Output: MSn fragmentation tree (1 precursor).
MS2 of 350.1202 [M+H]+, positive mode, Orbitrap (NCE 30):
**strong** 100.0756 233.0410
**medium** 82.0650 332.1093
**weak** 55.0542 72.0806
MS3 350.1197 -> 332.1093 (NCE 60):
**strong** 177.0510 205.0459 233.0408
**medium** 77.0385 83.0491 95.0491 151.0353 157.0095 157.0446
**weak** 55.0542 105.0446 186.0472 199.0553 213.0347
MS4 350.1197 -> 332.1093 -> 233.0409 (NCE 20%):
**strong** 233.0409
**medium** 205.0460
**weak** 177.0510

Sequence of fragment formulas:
C18H18F2NO4+ -(H2O)-> C18H16F2NO3+ -(C5H9NO)-> C13H7F2O2+
- what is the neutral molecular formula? C18H17F2NO4
- Identify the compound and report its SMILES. O=C(c1cc(F)c(Oc2ccccc2)c(F)c1)N1CC(O)CC1CO
